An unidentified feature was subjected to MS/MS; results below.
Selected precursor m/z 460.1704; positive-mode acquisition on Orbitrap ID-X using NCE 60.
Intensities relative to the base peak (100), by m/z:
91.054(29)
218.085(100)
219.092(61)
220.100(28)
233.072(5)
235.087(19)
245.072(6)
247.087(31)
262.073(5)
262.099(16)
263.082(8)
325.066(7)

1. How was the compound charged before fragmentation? [M+H]+
2. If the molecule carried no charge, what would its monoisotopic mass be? 459.1617
3. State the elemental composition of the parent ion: C26H26N3O3S+
4. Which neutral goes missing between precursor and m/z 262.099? C10H14O2S
5. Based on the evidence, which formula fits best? C26H25N3O3S
6. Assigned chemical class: Quinolines and derivatives / Phenylquinolines
7. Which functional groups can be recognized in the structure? amide; aniline nitrogen; sulfonamide; benzene ring; pyridine
8. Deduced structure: c1cccc(-c2nc3ccccc3c(C(=O)NC(CC)c3ccccc3)c2NS(C)(=O)=O)c1
9. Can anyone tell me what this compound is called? Pavinetant
